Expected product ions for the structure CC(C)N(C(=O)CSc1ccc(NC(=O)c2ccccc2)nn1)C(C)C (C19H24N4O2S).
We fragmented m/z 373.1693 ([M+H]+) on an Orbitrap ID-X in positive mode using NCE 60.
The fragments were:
58.0650	22	C3H8N+
95.0490	40	C6H7O+
105.0333	999	C7H5O+
141.0116	166
169.0066	25
244.0540	335	C12H10N3OS+
272.0491	35	C13H10N3O2S+
